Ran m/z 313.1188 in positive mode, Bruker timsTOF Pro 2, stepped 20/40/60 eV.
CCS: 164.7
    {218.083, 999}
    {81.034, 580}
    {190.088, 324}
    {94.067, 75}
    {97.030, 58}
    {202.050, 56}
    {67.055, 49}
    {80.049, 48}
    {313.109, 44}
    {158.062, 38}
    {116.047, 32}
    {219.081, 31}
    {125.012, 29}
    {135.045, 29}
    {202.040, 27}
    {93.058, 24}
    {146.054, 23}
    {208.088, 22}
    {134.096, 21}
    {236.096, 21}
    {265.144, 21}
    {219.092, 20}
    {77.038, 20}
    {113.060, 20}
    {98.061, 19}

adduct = [M+H-H2O]+
formula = C17H18N2O5
groups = carboxylic acid, amide, pyridine, piperidine, furan
smiles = O=C(O)C1CCCN(C(=O)c2ccc(Cn3ccccc3=O)o2)C1
